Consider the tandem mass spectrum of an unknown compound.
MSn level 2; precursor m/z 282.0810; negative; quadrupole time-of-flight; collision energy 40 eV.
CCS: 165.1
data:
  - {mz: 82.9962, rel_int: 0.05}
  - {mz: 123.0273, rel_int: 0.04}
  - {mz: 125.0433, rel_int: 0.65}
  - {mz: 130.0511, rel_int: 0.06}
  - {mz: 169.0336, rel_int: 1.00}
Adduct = [M-H]-
Formula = C13H17NO4S
Smiles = CC(Cc1cccs1)C(=O)N1CCOCC1C(=O)O
